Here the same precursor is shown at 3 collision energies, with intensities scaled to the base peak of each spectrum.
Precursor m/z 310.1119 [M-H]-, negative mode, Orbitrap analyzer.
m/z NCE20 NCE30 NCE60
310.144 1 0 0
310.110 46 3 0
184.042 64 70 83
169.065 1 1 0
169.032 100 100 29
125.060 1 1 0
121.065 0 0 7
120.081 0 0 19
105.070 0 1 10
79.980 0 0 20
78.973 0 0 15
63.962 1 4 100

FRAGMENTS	184.042 C8H10NO2S-; 105.070 C8H9-; 79.980 H2NO2S-; 78.973 HNO2S-; 63.962 O2S-
FORMULA	C15H21NO4S
CLASS	Benzene and substituted derivatives / Benzenesulfonamides
SMILES	Cc1ccc(C)c(S(=O)(=O)NC2(C(=O)O)CCCCC2)c1
